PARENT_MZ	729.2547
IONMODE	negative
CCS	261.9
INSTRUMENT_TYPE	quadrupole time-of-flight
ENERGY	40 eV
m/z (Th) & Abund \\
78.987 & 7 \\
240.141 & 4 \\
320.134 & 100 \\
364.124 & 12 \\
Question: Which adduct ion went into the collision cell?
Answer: [2M-H]-
Question: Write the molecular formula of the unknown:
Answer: C18H23NO5S
Question: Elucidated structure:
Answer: CS(=O)(=O)Cc1ccccc1CNC(=O)C1(C(=O)O)CC2(CCC2)C1
Question: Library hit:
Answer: 2-({[2-(methanesulfonylmethyl)phenyl]methyl}carbamoyl)spiro[3.3]heptane-2-carboxylic acid
